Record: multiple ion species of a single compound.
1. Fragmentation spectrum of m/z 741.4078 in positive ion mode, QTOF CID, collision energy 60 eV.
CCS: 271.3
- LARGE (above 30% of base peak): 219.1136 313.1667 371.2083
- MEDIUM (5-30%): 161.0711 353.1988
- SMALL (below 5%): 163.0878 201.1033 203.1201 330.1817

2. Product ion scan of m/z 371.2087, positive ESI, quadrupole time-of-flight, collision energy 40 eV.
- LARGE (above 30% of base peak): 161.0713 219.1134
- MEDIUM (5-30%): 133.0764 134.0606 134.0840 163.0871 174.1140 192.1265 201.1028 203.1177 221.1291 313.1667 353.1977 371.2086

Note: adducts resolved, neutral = 370.2003 from 741.4078 as [2M+H]+; 370.2014 from 371.2087 as [M+H]+.
Formula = C20H26N4O3
Fragments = from the [2M+H]+ precursor, 371.2083 C20H27N4O3+, 353.1988 C20H25N4O2+, 313.1667 C17H21N4O2+, 219.1136 C12H15N2O2+, 161.0711 C9H9N2O+
Smiles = Cc1cc(C2CCCN2C(=O)c2ccc(N3CC(C)OC(C)C3)nc2)on1
